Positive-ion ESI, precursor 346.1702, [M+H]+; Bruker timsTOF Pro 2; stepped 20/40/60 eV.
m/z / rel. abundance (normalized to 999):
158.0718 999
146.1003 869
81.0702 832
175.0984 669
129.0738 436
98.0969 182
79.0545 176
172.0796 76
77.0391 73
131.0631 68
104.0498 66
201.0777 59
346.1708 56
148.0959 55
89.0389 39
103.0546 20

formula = C17H23N5OS
smiles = CSC1CCCCC1NC(=O)NCc1cccc(-n2cncn2)c1
name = 3-[2-(methylsulfanyl)cyclohexyl]-1-{[3-(1H-1,2,4-triazol-1-yl)phenyl]methyl}urea
